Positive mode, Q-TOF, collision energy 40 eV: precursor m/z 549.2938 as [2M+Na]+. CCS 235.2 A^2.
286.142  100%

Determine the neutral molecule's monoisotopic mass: 263.1521. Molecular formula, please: C15H21NO3.
